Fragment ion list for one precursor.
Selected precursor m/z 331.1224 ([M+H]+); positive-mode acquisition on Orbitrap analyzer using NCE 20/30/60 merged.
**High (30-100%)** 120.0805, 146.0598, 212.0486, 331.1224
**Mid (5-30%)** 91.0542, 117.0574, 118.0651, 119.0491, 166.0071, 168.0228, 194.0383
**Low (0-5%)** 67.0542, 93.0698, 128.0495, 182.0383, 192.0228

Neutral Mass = 330.1150
Precursor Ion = C16H19N4O2S+
Formula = C16H18N4O2S
Smiles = O=C(Nc1nnc(C2CCOCC2)s1)N1Cc2ccccc2C1
